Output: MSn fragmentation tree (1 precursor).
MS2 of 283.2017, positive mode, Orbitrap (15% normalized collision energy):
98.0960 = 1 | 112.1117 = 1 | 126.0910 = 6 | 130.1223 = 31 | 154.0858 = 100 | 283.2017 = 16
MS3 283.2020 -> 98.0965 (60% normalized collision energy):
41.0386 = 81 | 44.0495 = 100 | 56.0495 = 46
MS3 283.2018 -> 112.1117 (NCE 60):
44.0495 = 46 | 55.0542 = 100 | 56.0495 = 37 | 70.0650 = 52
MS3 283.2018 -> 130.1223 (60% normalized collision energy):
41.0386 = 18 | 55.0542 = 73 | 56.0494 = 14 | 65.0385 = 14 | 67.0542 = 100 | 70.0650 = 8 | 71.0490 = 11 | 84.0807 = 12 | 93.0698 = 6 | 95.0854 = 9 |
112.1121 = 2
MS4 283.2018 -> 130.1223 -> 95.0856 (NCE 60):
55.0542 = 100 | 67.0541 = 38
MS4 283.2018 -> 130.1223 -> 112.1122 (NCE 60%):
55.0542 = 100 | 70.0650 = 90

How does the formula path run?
C15H27N2O3+ -(C9H15NO3)-> C6H12N+
C15H27N2O3+ -(C8H13NO3)-> C7H14N+
C15H27N2O3+ -(C8H11NO2)-> C7H16NO+ -(H5NO)-> C7H11+
C15H27N2O3+ -(C8H11NO2)-> C7H16NO+ -(H2O)-> C7H14N+
- Which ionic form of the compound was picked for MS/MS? [M+H]+
- What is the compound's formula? C15H26N2O3
- Compound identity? 1-{2-[2-(2-hydroxyethyl)piperidin-1-yl]-2-oxoethyl}azepan-2-one
- Propose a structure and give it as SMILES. O=C1CCCCCN1CC(=O)N1CCCCC1CCO
